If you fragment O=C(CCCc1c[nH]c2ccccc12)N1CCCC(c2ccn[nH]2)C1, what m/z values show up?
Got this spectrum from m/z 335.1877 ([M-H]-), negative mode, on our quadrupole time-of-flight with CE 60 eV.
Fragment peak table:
150.104 = 100.0
81.046 = 90.8
156.082 = 28.3
148.087 = 26.0
166.066 = 8.6
93.046 = 5.6
128.051 = 4.8
121.077 = 4.3
